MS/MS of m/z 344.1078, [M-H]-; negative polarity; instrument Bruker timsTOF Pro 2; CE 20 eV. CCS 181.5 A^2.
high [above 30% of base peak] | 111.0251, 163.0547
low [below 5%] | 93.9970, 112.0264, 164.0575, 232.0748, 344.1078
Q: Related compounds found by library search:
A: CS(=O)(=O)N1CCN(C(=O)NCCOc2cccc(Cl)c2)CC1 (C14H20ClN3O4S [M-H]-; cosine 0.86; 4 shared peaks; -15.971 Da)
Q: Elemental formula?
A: C14H20FN3O4S
Q: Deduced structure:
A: CS(=O)(=O)N1CCN(C(=O)NCCOc2ccc(F)cc2)CC1
